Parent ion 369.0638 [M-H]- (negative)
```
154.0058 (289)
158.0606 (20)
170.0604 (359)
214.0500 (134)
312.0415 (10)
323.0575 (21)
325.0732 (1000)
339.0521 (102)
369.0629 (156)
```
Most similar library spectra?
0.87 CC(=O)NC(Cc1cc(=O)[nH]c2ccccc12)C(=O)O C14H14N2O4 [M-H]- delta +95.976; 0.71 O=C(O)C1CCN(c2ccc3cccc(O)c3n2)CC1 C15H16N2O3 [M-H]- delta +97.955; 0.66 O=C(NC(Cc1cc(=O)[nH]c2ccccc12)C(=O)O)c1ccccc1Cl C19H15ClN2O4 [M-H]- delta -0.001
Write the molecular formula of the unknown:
C19H15ClN2O4
Main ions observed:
325.0732 C18H14ClN2O2-; 170.0604 C11H8NO-; 154.0058 C7H5ClNO-
Substructures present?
carboxylic acid; amide; benzene ring; pyridine; aryl chloride
Propose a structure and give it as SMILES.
O=C(NC(Cc1cc(=O)[nH]c2ccccc12)C(=O)O)c1ccc(Cl)cc1
What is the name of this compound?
rebamipide
MS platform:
Orbitrap ID-X
Collision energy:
NCE 15%
